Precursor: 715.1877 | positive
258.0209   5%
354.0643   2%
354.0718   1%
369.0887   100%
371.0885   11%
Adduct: [2M+Na]+
Provide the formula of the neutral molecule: C17H18N2O4S
Ion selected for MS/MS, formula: C34H36N4NaO8S2+
Instrument: Bruker timsTOF Pro 2
CE: 60 eV
Collision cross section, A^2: 236.6
